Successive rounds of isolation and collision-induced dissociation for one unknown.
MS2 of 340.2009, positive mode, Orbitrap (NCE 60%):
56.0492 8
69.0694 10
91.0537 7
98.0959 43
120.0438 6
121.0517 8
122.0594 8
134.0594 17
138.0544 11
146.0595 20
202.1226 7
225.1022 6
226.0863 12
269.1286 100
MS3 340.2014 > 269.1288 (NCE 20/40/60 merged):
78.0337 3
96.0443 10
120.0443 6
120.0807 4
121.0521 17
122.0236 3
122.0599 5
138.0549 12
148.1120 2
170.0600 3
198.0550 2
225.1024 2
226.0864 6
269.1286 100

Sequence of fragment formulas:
C20H26N3O2+ -(C4H9N)-> C16H17N2O2+
1. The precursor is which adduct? [M+H]+
2. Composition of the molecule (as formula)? C20H25N3O2
3. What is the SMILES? CCc1ccc(NC(=O)c2ccc(=O)n(CCN3CCCC3)c2)cc1
4. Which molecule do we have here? N-(4-ETHYLPHENYL)-6-OXO-1-[2-(PYRROLIDIN-1-YL)ETHYL]-1,6-DIHYDROPYRIDINE-3-CARBOXAMIDE
